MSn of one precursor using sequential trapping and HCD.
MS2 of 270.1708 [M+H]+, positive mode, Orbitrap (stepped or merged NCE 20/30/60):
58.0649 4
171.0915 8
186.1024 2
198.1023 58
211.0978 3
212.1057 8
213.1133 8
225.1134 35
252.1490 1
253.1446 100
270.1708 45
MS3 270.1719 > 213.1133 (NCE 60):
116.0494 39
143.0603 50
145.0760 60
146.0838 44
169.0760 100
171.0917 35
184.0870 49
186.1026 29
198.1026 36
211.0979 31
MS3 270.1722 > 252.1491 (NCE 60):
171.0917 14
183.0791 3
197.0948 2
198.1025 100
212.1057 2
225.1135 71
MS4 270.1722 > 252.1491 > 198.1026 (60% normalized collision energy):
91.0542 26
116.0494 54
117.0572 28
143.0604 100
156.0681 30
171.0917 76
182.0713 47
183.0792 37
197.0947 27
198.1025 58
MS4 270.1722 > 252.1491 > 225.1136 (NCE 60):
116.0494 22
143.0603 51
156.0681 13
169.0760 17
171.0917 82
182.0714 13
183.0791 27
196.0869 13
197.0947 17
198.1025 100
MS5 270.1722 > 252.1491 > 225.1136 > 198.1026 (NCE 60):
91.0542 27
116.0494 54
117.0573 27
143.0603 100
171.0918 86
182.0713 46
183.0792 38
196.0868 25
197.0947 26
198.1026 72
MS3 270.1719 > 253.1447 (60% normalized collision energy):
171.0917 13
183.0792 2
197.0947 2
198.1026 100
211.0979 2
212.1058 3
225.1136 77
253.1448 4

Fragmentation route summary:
C15H20N5+ -(C3H7N)-> C12H13N4+
C15H20N5+ -(H3N)-> C15H17N4+
What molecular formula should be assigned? C15H19N5
Please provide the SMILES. Cc1ccc2nc(NCCCN)c3ncc(C)n3c2c1
